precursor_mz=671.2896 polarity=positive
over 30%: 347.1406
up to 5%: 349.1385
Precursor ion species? [2M+Na]+
Mass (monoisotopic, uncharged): 324.1508
MolecularFormula: C16H24N2O3S
Which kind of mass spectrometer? Bruker timsTOF Pro 2
Which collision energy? 60 eV
Collision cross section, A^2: 248.4
